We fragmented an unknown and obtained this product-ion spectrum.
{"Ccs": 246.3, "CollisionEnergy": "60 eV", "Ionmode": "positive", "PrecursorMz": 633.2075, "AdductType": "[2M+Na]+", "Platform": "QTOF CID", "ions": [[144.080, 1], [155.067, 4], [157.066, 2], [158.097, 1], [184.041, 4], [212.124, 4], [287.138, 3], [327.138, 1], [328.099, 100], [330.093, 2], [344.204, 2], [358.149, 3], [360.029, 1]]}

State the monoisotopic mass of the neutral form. 305.1086
Which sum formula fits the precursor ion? C32H38N2NaO6S2+
Determine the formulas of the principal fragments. 184.041 C6H11NNaO2S+
Deduce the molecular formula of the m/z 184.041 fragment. C6H11NNaO2S+
Candidate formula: C16H19NO3S
Note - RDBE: 8
Substructures: alcohol; sulfonamide; benzene ring
Propose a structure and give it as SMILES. O=S(=O)(NCC1CCCC1O)c1cccc2ccccc12
